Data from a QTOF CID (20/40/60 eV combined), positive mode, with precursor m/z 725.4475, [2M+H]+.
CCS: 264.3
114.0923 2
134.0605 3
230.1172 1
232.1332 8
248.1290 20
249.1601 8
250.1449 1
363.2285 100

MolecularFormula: C20H30N2O4
Write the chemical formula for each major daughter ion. 363.2285 C20H31N2O4+, 248.1290 C14H18NO3+, 232.1332 C14H18NO2+
Enter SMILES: CC1CN(Cc2ccc(C(=O)NC(C)(C)CCC(=O)O)cc2)CC(C)O1
